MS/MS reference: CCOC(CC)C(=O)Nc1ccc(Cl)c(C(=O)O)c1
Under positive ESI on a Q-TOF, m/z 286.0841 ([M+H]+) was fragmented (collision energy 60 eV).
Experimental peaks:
MEDIUM, 5-30%	78.034 / 80.013 [C4H2NO+] / 114.011 / 170.001 [C7H5ClNO2+]
LARGE, >30%	99.000 / 106.029 [C6H4NO+] / 123.996 [C6H3ClN+] / 134.024 [C7H4NO2+]
CCS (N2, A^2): 167.7
